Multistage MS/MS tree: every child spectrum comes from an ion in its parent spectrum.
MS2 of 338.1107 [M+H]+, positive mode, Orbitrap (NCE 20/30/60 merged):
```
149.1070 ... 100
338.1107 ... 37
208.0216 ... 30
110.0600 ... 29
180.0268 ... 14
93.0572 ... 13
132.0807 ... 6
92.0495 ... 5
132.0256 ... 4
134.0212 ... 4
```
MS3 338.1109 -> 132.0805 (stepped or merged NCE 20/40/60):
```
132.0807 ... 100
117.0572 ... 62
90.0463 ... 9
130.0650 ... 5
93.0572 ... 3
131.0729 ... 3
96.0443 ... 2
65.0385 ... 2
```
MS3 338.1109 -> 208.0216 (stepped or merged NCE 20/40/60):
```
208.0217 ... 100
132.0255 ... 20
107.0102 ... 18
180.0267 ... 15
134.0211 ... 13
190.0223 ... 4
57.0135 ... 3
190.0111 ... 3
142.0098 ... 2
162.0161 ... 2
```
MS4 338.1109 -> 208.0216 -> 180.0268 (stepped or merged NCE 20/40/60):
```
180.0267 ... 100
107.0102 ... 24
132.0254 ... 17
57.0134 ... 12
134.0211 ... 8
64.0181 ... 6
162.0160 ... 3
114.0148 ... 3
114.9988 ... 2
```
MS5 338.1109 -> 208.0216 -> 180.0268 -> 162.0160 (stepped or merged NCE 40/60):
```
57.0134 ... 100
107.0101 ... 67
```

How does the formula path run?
C16H15F3N3O2+ -(C7H5F3N2O2)-> C9H10N+
C16H15F3N3O2+ -(C6H11FN2)-> C10H4F2NO2+ -(CO)-> C9H4F2NO+ -(H2O)-> C9H2F2N+
1. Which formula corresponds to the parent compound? C16H14F3N3O2
2. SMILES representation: O=C(c1cc(C(F)(F)F)c[nH]c1=O)N(Cc1ccccn1)C1CC1
